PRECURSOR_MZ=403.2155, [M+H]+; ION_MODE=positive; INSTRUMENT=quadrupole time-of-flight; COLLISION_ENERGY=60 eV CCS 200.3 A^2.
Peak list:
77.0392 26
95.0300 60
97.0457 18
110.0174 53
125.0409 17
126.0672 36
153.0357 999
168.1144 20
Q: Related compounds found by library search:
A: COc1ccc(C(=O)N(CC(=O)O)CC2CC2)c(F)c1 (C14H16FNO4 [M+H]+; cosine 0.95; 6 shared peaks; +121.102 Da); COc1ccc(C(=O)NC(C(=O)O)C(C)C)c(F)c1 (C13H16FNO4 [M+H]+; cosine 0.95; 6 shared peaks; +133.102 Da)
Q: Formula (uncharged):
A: C21H27FN4O3
Q: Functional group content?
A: amide, methoxy, benzene ring, piperidine, aryl fluoride
Q: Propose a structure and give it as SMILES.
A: COc1ccc(C(=O)N2CCCC(n3ncc(N(C)C(C)C)cc3=O)C2)c(F)c1
